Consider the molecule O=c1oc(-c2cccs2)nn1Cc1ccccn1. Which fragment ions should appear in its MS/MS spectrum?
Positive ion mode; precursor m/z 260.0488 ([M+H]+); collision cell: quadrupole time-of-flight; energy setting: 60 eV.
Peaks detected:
**tall (above 30% of base peak)** 78.0343
**medium (5-30%)** 80.0499 93.0578 105.0452 107.0610
**short (below 5%)** 110.9906 154.0650
